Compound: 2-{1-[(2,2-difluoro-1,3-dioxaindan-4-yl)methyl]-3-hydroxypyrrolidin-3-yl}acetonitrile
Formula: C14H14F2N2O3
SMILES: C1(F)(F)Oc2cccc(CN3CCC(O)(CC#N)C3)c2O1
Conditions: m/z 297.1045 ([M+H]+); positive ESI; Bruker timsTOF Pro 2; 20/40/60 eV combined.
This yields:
(77.040 : 0.12); (105.035 : 0.29); (171.026 : 1.00) <C8H5F2O2+>; (277.099 : 0.02) <C14H14FN2O3+>; (279.094 : 0.04) <C14H13F2N2O2+>; (297.105 : 0.72) <C14H15F2N2O3+>
